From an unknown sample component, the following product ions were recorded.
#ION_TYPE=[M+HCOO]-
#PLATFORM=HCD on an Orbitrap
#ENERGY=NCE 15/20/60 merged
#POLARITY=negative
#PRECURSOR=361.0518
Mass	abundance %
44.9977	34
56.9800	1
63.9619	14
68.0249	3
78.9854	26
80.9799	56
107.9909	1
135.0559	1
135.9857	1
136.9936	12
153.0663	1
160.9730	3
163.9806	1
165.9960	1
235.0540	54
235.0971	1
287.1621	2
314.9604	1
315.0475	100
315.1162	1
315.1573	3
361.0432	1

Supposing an [M+HCOO]- ion, M works out to 361.0518 - 44.9982 = 316.0536 Da.
Mass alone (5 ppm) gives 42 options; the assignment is C12H16N2O4S2, error -4.9 ppm, RDBE 6.
Peak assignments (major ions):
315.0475 C12H15N2O4S2-, loss of formic acid from the adduct (CH2O2)
235.0540 C11H11N2O2S-, loss of C2H6O4S
160.9730 C5H5O2S2-, loss of C8H12N2O4
136.9936 C6H3NOS-, loss of C7H14NO5S
80.9799 C4HS-, loss of C9H16N2O6S
78.9854 CH3O2S-, loss of C12H14N2O4S
63.9619 O2S-, loss of C13H17N2O4S
Rough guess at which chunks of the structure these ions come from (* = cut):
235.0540 *c1cc(C(=O)NCC(=O)N2CCCC2)cs1
160.9730 *c1csc(S(C)(=O)=O)c1
136.9936 *CNC(=O)c1csc(*)c1
80.9799 *c1csc(*)c1
Compound: CS(=O)(=O)c1cc(C(=O)NCC(=O)N2CCCC2)cs1; Formula: C12H16N2O4S2
